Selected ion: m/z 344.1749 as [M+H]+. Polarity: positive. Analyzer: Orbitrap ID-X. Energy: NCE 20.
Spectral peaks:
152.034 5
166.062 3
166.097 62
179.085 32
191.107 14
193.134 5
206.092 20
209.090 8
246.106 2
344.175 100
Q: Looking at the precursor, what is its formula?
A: C14H26N5O3S+
Q: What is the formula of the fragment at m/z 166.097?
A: C8H12N3O+
Q: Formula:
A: C14H25N5O3S
Q: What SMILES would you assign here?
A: CCn1nc(C)c(NC(=O)N2CCCN(S(C)(=O)=O)CC2)c1C
